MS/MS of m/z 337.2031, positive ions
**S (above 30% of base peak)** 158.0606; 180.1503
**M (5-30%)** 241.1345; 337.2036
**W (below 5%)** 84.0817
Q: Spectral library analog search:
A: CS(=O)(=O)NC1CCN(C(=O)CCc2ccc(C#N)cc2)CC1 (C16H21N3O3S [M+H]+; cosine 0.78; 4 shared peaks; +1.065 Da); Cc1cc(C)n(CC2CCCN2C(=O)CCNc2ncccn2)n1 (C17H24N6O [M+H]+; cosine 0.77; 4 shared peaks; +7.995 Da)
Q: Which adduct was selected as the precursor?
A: [M+H]+
Q: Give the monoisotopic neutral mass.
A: 336.1950
Q: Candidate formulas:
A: C20H24N4O (+2.4 ppm), C19H29ClN2O (-3.0 ppm), C17H28N4OS (-7.6 ppm), C14H29ClN4O3 (+8.9 ppm); 25 CHNOPSFCl formulas within 10 ppm
Q: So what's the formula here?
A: C20H24N4O
Q: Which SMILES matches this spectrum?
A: Cc1cc(C)n(CC2CCCN2C(=O)c2c(C)[nH]c3ccccc23)n1
Q: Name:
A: 3-{2-[(3,5-dimethyl-1H-pyrazol-1-yl)methyl]pyrrolidine-1-carbonyl}-2-methyl-1H-indole
Q: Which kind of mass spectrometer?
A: Bruker timsTOF Pro 2
Q: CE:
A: 20 eV
Q: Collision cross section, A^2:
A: 183.2
